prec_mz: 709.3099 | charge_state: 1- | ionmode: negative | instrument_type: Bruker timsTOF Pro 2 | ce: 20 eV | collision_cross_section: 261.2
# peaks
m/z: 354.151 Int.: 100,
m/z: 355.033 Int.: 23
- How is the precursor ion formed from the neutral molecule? [2M-H]-
- Formula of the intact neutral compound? C21H22FNO3
- Fragment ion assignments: 354.151 C21H21FNO3-
